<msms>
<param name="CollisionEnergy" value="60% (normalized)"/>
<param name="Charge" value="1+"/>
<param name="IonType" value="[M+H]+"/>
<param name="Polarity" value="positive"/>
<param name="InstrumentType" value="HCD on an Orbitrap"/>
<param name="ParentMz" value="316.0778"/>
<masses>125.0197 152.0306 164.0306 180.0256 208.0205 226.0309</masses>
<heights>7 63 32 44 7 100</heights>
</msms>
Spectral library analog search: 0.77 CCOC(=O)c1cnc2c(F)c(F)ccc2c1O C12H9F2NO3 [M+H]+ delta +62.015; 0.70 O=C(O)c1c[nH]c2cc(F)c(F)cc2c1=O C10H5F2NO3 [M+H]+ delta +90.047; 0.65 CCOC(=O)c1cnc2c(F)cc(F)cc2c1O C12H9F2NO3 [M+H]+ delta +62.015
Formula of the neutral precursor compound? C17H11F2NO3
PRECURSOR_FORMULA: C17H12F2NO3+
Assigned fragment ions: 208.0205 C10H4F2NO2+; 180.0256 C9H4F2NO+; 164.0306 C9H4F2N+; 152.0306 C8H4F2N+
From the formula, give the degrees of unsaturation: 12
Which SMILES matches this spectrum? COc1ccc(C(=O)c2c[nH]c3cc(F)c(F)cc3c2=O)cc1
